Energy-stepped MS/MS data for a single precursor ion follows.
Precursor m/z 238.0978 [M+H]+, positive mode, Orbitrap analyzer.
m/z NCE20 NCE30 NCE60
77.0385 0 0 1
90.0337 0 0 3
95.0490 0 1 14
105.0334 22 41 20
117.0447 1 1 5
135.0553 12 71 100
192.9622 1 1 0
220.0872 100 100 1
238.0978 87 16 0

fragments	220.0872 C14H10N3+, 105.0334 C7H5O+
formula	C14H11N3O
class	Pyrrolopyridines
smiles	O=C(Nc1cc2cc[nH]c2cn1)c1ccccc1
name	OAC1
